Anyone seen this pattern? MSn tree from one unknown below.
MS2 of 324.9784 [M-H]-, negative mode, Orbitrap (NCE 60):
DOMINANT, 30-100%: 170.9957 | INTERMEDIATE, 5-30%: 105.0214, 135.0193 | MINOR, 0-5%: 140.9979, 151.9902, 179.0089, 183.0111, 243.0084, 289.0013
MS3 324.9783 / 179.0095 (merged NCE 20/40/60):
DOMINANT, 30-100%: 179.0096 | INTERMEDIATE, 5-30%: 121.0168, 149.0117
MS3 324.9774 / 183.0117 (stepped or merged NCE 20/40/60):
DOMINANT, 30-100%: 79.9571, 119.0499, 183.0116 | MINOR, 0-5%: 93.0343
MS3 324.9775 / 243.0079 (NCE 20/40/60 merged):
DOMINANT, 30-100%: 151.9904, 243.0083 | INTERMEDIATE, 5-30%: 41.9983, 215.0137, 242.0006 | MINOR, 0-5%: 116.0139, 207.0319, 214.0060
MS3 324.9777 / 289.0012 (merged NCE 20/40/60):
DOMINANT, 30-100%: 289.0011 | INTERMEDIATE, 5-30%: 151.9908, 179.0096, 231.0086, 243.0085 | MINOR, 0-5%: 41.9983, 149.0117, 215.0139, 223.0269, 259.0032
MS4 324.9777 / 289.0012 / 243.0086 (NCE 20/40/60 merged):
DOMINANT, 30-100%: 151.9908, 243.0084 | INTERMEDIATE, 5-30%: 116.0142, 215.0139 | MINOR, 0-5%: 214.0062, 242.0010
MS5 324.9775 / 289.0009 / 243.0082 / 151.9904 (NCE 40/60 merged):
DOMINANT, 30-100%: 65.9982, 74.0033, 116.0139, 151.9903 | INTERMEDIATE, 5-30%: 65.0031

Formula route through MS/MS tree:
C13H7Cl2N2O4-, minus ClHNO2 gives C13H6ClNO2-
C13H7Cl2N2O4-, minus ClH gives C13H6ClN2O4-, minus NO2 gives C13H6ClNO2-, minus C6H3O gives C7H3ClNO-
Which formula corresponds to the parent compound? C13H8Cl2N2O4. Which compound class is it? Benzene and substituted derivatives / Anilides. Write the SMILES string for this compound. O=C(Nc1ccc([N+](=O)[O-])cc1Cl)c1cc(Cl)ccc1O. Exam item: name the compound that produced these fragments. niclosamide.
